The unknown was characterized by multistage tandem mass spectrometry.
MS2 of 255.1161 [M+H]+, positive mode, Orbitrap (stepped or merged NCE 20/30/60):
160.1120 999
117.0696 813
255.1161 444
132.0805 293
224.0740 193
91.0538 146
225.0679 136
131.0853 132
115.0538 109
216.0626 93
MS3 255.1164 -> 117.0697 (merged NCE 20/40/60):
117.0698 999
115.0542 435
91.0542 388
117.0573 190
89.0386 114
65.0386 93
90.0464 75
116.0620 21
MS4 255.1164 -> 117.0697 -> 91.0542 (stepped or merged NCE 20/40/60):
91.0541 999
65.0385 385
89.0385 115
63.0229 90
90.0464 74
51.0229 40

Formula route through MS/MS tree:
C12H19N2O2S+ -(C3H10N2O2S)-> C9H9+ -(C2H2)-> C7H7+
Empirical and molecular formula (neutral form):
C12H18N2O2S
Write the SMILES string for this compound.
CNS(=O)(=O)N1CCCc2ccccc2CC1
